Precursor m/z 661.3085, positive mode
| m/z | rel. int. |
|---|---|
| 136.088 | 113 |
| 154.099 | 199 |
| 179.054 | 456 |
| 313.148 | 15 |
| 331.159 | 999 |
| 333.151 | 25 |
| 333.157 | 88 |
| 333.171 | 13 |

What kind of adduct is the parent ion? [2M+H]+. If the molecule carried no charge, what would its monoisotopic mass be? 330.1514. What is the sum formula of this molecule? C17H22N4OS. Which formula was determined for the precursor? C34H45N8O2S2+. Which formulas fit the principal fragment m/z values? 331.159 C17H23N4OS+, 179.054 C10H11OS+, 136.088 C7H10N3+. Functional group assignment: amide; thiophene. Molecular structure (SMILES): C1CCc2cc(C(=O)NC3CCc4nnc(C)n4C3)sc2CC1. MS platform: Bruker timsTOF Pro 2. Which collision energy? 60 eV. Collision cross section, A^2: 276.3.
